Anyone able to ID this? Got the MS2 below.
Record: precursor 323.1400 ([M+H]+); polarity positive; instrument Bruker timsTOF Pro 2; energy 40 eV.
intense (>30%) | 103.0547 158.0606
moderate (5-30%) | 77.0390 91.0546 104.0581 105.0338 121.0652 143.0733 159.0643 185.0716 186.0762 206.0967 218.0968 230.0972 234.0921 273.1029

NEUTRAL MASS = 322.1317
PRECURSOR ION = C19H19N2O3+
FRAGMENTS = 185.0716 C11H9N2O+, 158.0606 C10H8NO+, 143.0733 C10H9N+, 121.0652 C8H9O+, 103.0547 C8H7+
DIAGNOSTIC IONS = 91.0546 = benzyl/tropylium; 77.0390 = phenyl
FORMULA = C19H18N2O3
RDBE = 12
GROUPS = amide; methoxy; benzene ring
SMILES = COC(C(=O)NCc1ncc(-c2ccccc2)o1)c1ccccc1
